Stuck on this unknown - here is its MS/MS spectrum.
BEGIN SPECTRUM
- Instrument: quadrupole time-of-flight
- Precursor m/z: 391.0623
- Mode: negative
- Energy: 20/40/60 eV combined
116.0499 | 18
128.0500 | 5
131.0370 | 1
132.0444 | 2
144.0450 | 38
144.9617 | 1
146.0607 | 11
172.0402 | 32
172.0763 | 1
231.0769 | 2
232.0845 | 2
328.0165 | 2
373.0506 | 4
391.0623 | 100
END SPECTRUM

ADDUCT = [M-H]-
FORMULA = C19H18Cl2N2O3
SMILES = O=C1Nc2ccccc2C1CC(=O)N(CCO)Cc1ccc(Cl)c(Cl)c1
